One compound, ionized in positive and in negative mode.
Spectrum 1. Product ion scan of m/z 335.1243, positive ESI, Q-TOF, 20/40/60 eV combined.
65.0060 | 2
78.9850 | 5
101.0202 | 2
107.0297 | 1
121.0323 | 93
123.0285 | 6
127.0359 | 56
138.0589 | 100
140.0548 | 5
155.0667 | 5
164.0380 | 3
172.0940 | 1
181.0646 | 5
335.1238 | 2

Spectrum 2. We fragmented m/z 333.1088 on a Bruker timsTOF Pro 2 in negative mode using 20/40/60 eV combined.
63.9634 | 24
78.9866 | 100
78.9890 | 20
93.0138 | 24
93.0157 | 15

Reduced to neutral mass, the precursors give 334.1170 from 335.1243 as [M+H]+; 334.1161 from 333.1088 as [M-H]-.
Chemical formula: C14H20F2N2O3S
Fragment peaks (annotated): from the [M-H]- precursor, 93.0138 C6H2F-, 78.9866 CH3O2S-, 63.9634 O2S-
Inferred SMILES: CCC(NC(=O)NCCCS(C)(=O)=O)c1cc(F)ccc1F
